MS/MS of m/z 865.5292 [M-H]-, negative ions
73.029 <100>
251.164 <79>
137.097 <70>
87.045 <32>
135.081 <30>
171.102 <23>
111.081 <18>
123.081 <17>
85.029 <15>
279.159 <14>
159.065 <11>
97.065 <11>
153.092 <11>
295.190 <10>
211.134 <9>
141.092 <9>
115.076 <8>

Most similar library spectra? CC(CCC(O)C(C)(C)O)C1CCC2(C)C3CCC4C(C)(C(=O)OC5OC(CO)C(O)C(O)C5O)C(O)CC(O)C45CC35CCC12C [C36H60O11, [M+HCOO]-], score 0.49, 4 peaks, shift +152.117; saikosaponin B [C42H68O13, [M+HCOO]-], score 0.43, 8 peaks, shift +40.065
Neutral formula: C47H78O14
Which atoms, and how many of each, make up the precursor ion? C47H77O14-
For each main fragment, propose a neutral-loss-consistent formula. 251.164 C15H23O3-, 137.097 C9H13O-, 73.029 C3H5O2-
Q: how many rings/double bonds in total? 9
Class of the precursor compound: Fatty acids and conjugates
Natural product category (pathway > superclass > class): Polyketides > Polyethers
Resolved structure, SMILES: COC1CCC(OC2CC(C3(C)CCC4(CC(O)C(C)C(C(C)C=C(C)C(=O)C(C)CC(C)C(=O)O)O4)O3)OC3(OC(C4OC(O)(CO)C(C)CC4C)CC3C)C2C)OC1C
Name: Dianemycin
Most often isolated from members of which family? Streptomycetaceae
Instrument: Orbitrap ID-X
Which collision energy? NCE 45%
